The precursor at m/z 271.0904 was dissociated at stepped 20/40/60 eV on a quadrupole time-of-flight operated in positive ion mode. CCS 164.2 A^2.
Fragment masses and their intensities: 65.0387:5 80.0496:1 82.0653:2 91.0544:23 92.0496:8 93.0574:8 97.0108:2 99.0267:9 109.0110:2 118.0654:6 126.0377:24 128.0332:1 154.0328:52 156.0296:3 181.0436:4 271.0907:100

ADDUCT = [M+H]+
FORMULA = C15H14N2OS
RDBE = 10
SMILES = Cc1cccc(Oc2ncnc3sc(C)c(C)c23)c1
